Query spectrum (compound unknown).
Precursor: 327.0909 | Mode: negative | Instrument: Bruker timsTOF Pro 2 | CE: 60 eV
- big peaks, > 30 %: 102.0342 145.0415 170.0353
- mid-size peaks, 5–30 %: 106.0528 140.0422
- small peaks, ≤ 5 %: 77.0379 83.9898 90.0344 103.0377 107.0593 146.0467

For [M-H]- the neutral molecule weighs 327.0909 + 1.0073 = 328.0982.
69 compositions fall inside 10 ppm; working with C16H16N4O2S (-3.7 ppm; RDBE 11).
Explaining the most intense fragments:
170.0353 C9H4N3O-, loss of C7H11NOS
145.0415 C8H5N2O-, loss of C8H10N2OS
140.0422 C6H8N2S-, loss of C10H7N2O2
102.0342 C7H4N-, loss of C9H11N3O2S
90.0344 C6H4N-, loss of C10H11N3O2S
Proposed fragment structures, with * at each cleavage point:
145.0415 *c1nnc(-c2ccccc2*)o1
140.0422 *Nc1nc(CC)c(C)s1
Identified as N-(4-ethyl-5-methyl-1,3-thiazol-2-yl)-2-(5-methyl-1,3,4-oxadiazol-2-yl)benzamide (C16H16N4O2S); SMILES: CCc1nc(NC(=O)c2ccccc2-c2nnc(C)o2)sc1C
